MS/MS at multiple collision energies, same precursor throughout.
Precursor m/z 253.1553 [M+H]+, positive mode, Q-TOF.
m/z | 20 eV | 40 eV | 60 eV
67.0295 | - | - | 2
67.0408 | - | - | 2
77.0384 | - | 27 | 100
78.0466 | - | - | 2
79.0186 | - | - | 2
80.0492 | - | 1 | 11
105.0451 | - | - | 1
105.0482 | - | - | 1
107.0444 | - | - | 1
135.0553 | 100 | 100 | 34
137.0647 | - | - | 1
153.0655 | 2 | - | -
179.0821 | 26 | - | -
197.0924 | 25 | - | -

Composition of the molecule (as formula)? C13H20N2O3. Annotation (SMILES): CC(C)(C)n1nc(C(=O)OCCO)cc1C1CC1.
